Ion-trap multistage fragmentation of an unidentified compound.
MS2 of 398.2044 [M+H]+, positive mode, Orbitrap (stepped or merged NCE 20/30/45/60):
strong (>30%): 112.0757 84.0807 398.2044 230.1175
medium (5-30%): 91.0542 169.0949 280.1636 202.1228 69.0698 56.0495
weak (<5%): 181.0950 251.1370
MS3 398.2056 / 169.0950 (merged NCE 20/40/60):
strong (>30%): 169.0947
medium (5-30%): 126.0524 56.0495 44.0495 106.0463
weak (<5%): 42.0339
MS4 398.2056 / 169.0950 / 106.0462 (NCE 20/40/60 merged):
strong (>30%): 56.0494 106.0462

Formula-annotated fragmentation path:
C20H27F3N3O2+, minus C14H15NO2 gives C6H12F3N2+, minus C2H6FN gives C4H6F2N+
formula	C20H26F3N3O2
smiles	O=C(Cc1ccccc1)N1CCCC(C(=O)N2CCN(CC(F)(F)F)CC2)C1
